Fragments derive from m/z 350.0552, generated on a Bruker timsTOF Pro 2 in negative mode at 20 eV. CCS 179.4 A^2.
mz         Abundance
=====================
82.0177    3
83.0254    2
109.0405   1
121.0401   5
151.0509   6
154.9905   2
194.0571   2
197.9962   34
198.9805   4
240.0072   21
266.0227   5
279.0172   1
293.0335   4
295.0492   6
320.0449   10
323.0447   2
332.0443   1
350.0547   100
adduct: [M-H]-
formula: C15H14ClN3O5
fragments: 320.0449 C14H11ClN3O4-; 240.0072 C10H7ClNO4-; 197.9962 C8H5ClNO3-
smiles: O=C(NC1COCC1Oc1cn[nH]c1)c1cc(Cl)c2c(c1)OCO2
name: 7-chloro-N-[(3S,4S)-4-(1H-pyrazol-4-yloxy)oxolan-3-yl]-1,3-dioxaindane-5-carboxamide
